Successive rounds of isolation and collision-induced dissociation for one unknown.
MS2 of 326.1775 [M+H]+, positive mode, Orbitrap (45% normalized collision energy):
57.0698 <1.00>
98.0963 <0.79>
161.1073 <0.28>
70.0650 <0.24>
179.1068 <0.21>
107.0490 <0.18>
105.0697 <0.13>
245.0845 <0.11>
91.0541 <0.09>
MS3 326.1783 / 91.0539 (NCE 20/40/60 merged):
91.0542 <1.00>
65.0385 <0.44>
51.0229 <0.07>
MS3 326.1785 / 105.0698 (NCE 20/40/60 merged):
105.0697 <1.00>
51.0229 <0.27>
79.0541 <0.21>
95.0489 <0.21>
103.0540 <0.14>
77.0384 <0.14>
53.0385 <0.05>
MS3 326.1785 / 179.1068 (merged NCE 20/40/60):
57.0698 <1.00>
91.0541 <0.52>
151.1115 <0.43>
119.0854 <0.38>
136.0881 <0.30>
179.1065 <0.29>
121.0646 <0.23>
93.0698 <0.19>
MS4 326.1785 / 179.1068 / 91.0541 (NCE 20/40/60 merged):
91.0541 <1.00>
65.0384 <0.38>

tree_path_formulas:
C17H28NO3S+, minus C10H21NO3S gives C7H7+
FORMULA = C17H27NO3S
SMILES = C1CCCCN(S(=O)(=O)c2ccc(OC)c(C(C)(C)C)c2)C1
